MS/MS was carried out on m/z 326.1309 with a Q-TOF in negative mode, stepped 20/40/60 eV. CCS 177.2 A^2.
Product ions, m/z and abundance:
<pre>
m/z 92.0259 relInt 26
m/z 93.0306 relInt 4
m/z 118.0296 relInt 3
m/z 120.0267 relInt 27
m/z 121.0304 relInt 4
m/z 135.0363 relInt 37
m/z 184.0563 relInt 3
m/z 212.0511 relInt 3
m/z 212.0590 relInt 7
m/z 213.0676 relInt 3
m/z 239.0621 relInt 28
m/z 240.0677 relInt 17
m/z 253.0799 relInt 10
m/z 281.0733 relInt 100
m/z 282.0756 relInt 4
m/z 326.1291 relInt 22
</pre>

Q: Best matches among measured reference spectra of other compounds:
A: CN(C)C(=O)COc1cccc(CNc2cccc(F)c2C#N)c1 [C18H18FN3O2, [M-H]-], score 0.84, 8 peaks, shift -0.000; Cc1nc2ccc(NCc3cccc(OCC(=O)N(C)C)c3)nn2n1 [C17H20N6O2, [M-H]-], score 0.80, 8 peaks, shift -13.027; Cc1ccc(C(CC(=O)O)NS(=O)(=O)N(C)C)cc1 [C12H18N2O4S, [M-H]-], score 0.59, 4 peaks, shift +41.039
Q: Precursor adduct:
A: [M-H]-
Q: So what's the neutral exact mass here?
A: 327.1383
Q: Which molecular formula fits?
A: C18H18FN3O2
Q: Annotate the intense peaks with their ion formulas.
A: 281.0733 C16H10FN2O2-; 253.0799 C15H10FN2O-; 239.0621 C14H8FN2O-; 184.0563 C12H7FN-; 135.0363 C7H4FN2-; 120.0267 C7H3FN-
Q: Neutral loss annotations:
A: C2H7N (dimethylamine or ethylamine) to 281.0733
Q: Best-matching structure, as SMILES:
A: CN(C)C(=O)COc1cccc(CNc2ccc(F)cc2C#N)c1
Q: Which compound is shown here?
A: 2-(3-{[(2-cyano-4-fluorophenyl)amino]methyl}phenoxy)-N,N-dimethylacetamide
